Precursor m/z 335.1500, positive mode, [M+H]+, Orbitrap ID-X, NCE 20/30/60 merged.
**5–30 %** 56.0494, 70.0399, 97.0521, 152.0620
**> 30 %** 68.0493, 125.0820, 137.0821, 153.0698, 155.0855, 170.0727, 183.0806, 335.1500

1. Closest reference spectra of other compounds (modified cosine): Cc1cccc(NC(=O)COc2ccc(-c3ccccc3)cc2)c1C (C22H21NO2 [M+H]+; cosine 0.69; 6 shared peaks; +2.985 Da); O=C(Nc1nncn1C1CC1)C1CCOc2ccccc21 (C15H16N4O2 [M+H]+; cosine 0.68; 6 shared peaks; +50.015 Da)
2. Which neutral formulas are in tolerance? C11H19F5N4O2 (-0.3 ppm), C19H18N4O2 (-0.8 ppm), C9H24F2N6OS2 (+1.8 ppm), C12H15FN10O (+3.9 ppm); 28 CHNOPSFCl formulas within 5 ppm
3. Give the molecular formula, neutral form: C19H18N4O2
4. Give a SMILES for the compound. O=C(COc1ccc(-c2ccccc2)cc1)N1CC(n2nccn2)C1
